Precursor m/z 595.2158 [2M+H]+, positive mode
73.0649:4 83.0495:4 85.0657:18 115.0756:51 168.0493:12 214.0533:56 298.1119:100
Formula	C14H19NO4S
Fragments	298.1119 C14H20NO4S+, 214.0533 C9H12NO3S+, 115.0756 C6H11O2+, 85.0657 C5H9O+, 83.0495 C5H7O+, 73.0649 C4H9O+
Smiles	CS(=O)c1cccc(NC(=O)COCC2CCCO2)c1
Name	N-(3-methanesulfinylphenyl)-2-[(oxolan-2-yl)methoxy]acetamide
Instrument	Bruker timsTOF Pro 2
Collision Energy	40 eV
Ccs	236.6
